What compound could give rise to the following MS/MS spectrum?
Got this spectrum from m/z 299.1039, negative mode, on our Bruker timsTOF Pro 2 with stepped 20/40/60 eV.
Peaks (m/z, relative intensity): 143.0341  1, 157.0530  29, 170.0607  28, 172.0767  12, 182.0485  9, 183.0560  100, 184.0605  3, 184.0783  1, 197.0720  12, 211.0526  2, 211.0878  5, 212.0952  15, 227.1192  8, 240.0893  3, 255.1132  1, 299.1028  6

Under [M-H]-, neutral M equals 299.1039 + 1.0073 = 300.1112 Da.
Against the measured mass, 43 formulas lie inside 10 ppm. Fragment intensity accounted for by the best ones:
C16H16N2O4 +0.6 ppm, 100%
C8H20N4O6S +2.7 ppm, 99%
C10H17N6O3P +4.0 ppm, 100%
C9H13FN8O3 +5.7 ppm, 100%
Equal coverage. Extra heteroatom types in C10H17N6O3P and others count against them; C16H16N2O4 stands (+0.6 ppm, RDBE 10).
Identify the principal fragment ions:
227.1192 C14H15N2O-, loss of C2O3
211.0878 C13H11N2O-, loss of C3H4O3
197.0720 C12H9N2O-, loss of C4H6O3
183.0560 C11H7N2O-, loss of C5H8O3
182.0485 C11H6N2O-, loss of C5H9O3
170.0607 C11H8NO-, loss of C5H7NO3
157.0530 C10H7NO-, loss of C6H8NO3
Give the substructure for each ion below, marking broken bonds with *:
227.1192 *CN(C(=O)c1ccc2cc(*)ccc2n1)C1CC1
211.0878 *c1ccc2nc(C(=O)N(*)C3CC3)ccc2c1
157.0530 *c1ccc2cc(OC)ccc2n1
Compound: COc1ccc2nc(C(=O)N(CC(=O)O)C3CC3)ccc2c1; Formula: C16H16N2O4
